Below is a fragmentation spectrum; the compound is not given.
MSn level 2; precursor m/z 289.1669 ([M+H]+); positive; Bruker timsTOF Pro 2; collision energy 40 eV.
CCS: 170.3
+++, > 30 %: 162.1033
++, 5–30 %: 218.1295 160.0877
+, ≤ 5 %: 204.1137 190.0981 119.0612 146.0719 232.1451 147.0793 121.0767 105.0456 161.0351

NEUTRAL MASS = 288.1586
PRECURSOR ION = C15H21N4O2+
FRAGMENTS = 218.1295 C12H16N3O+; 204.1137 C11H14N3O+; 190.0981 C10H12N3O+; 162.1033 C9H12N3+; 160.0877 C9H10N3+
FORMULA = C15H20N4O2
RDBE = 8
GROUPS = amide; lactam; aniline nitrogen; pyridine; piperazine; pyrrolidine
SMILES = CN1CCN(c2cccc(C(=O)N3CCCC3)n2)CC1=O
NAME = 1-methyl-4-[6-(pyrrolidine-1-carbonyl)pyridin-2-yl]piperazin-2-one
